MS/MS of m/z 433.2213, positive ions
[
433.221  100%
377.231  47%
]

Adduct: [M+Na]+
Formula: C23H30N4O3
Fragments: 377.231 C21H30N4NaO+
Smiles: COc1ccccc1C1(C(=O)NC2CCCN(c3ccn(C)n3)C2=O)CCCCC1
Instrument: Orbitrap ID-X
Collision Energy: stepped or merged NCE 20/45/60
